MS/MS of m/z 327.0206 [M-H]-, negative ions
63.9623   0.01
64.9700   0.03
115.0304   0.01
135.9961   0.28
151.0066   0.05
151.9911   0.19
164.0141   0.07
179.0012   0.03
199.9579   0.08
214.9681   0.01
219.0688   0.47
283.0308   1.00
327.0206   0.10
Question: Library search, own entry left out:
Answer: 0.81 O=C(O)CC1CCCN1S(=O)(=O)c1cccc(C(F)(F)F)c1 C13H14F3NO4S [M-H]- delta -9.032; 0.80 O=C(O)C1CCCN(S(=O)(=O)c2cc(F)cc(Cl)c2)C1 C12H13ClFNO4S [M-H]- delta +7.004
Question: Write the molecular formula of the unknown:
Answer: C13H13ClN2O4S
Question: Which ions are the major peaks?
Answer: 283.0308 C12H12ClN2O2S-; 199.9579 C7H3ClNO2S-; 135.9961 C7H3ClN-
Question: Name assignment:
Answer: rac-(3R,4R)-1-(3-chloro-4-cyanobenzenesulfonyl)-4-methylpyrrolidine-3-carboxylic acid
Question: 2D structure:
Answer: CC1CN(S(=O)(=O)c2ccc(C#N)c(Cl)c2)CC1C(=O)O
Question: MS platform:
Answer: Orbitrap ID-X
Question: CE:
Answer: NCE 20/30/60 merged
